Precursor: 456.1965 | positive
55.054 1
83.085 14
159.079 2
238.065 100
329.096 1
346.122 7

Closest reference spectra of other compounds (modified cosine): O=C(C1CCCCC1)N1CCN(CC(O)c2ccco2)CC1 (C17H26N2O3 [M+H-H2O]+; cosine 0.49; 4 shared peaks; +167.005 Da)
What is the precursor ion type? [M+H]+
Possible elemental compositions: C24H26F5NO2 (+1.9 ppm), C24H29N3O4S (+3.0 ppm), C16H25N9O7 (+3.4 ppm), C27H26ClN5 (+3.4 ppm), C22H31FNO6P (+4.2 ppm); 91 CHNOPSFCl formulas within 5 ppm
Give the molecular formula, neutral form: C24H29N3O4S
For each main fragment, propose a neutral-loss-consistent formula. 346.122 C17H20N3O3S+; 238.065 C10H12N3O2S+; 83.085 C6H11+
Identify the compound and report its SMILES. COc1ccc(C2CC(c3cccc(NS(C)(=O)=O)c3)=NN2C(=O)C2CCCCC2)cc1
Which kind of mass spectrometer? Orbitrap ID-X
Which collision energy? NCE 30%
